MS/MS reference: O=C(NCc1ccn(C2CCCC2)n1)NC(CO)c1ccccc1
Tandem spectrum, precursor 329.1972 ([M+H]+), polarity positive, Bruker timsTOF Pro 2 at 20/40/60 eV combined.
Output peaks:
• 77.0387 → 3 <C6H5+>
• 81.0450 → 67 <C4H5N2+>
• 103.0550 → 12 <C8H7+>
• 121.0657 → 10 <C8H9O+>
• 138.0923 → 6 <C8H12NO+>
• 149.1082 → 100 <C9H13N2+>
• 166.1348 → 26 <C9H16N3+>
• 192.1138 → 7 <C10H14N3O+>
• 329.1977 → 6 <C18H25N4O2+>
CCS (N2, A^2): 182.2
